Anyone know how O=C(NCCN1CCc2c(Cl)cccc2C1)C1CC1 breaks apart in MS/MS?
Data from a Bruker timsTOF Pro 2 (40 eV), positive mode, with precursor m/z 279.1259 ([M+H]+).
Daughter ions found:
tall, > 30 %: [112.0765]
medium, 5–30 %: [69.0343, 194.0741]
